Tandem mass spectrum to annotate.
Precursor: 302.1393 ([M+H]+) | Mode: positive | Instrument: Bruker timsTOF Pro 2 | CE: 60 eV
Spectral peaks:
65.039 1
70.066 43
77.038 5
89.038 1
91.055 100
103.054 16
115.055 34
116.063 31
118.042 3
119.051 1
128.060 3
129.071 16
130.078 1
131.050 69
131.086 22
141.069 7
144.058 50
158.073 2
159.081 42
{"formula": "C17H19NO4", "smiles": "CCc1oc2ccccc2c1CC(=O)N1CCCC1C(=O)O"}
